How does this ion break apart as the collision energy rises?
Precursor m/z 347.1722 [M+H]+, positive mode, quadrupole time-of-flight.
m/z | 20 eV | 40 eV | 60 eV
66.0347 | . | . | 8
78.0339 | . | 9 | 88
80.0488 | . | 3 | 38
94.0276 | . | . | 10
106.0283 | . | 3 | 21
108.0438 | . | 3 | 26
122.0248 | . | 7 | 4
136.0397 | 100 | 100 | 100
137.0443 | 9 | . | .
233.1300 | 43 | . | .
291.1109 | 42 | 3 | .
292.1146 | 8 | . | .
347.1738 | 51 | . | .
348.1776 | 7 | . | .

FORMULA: C17H22N4O4
SMILES: C1CCCN(C(=O)c2cccnc2OC)C(c2noc(COC)n2)C1
